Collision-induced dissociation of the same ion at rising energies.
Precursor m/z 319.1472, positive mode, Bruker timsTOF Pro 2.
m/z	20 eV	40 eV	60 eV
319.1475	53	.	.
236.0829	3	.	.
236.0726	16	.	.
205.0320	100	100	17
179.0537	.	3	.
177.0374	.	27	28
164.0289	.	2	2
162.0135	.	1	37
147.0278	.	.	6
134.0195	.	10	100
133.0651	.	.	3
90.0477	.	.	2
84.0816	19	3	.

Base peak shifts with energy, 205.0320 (C11H9O2S+) first, then 134.0195 (C8H6S+) at the top of the ramp.
Q: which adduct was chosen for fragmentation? [M+H]+
Which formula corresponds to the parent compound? C17H22N2O2S
Putative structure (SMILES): COc1ccc2sc(C(=O)N(C)C3CCNCC3)c(C)c2c1
